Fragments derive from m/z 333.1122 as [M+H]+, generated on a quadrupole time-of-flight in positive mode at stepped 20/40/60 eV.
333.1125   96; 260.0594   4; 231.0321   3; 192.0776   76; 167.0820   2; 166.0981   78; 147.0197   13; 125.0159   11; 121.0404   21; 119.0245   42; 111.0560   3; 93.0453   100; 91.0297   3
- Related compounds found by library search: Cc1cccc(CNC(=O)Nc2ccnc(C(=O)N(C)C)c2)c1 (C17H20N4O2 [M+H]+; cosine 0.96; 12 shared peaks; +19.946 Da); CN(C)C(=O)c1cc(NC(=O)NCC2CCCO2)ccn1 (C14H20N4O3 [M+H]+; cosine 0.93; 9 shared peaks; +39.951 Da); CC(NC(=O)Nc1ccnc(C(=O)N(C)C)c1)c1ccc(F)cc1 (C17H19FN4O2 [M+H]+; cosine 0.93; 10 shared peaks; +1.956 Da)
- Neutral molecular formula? C16H17ClN4O2
- Label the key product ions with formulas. 192.0776 C9H10N3O2+, 166.0981 C8H12N3O+, 93.0453 C5H5N2+
- Are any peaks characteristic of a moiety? 125.0159 = chlorobenzyl
- Top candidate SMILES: CN(C)C(=O)c1cc(NC(=O)NCc2cccc(Cl)c2)ccn1
- Molecule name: 4-({[(3-chlorophenyl)methyl]carbamoyl}amino)-N,N-dimethylpyridine-2-carboxamide
